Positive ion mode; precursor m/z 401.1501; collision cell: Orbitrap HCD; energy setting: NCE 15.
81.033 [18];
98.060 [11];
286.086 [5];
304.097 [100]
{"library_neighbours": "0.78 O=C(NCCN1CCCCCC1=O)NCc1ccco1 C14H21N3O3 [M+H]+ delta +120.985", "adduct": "[M+H]+", "formula": "C24H20N2O4", "precursor_ion": "C24H21N2O4+", "smiles": "O=C(COc1ccc2ccccc2c1)Nc1ccccc1C(=O)NCc1ccco1"}
